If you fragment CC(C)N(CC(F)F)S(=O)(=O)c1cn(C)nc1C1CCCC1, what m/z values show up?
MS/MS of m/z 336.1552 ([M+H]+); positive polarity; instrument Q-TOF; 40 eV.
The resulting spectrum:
mzs = [83.061, 97.040, 109.077, 117.996, 122.084, 145.007, 149.108, 151.124, 159.023, 226.047, 294.109, 336.156];
intensities = [9, 2, 34, 2, 4, 100, 3, 13, 2, 14, 87, 5];
annotation = ["C4H7N2+", "", "C6H9N2+", "C3H4NO2S+", "C7H10N2+", "C4H5N2O2S+", "", "", "", "", "C11H18F2N3O2S+", "C14H24F2N3O2S+"]
